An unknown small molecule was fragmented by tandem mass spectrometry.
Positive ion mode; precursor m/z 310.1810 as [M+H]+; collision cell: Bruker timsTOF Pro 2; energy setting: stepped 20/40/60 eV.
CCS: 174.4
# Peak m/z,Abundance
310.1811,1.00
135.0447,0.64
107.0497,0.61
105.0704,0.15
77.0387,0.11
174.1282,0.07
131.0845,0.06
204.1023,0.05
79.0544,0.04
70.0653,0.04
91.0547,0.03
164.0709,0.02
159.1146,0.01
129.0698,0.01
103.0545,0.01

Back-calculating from [M+H]+, 310.1810 - 1.0073 yields a neutral mass of 309.1737 Da.
The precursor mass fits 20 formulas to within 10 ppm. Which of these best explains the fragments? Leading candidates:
C13H23N7S +0.5 ppm, 63%
C17H24FNO3 -1.0 ppm, 96%
C20H23NO2 +2.7 ppm, 96%
C17H27NO2S -8.2 ppm, 96%
Result: C20H23NO2 (+2.7 ppm, RDBE 10). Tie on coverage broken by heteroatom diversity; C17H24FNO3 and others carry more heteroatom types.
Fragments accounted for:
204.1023 C12H14NO2+, loss of C8H10
174.1282 C12H16N+, loss of C8H8O2
135.0447 C8H7O2+, loss of C12H17N
131.0845 C10H11+, loss of C10H13NO2
107.0497 C7H7O+, loss of C13H17NO
105.0704 C8H9+, loss of C12H15NO2
77.0387 C6H5+, loss of C14H19NO2; phenyl
Pieces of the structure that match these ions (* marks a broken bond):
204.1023 *C1CCCN1Cc1ccc(C(=O)O)cc1
174.1282 *N1CCCC1Cc1ccc(C)cc1
135.0447 *Cc1ccc(C(=O)O)cc1
131.0845 *CC(*)Cc1ccc(C)cc1
Taken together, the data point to Cc1ccc(CC2CCCN2Cc2ccc(C(=O)O)cc2)cc1 (C20H23NO2).
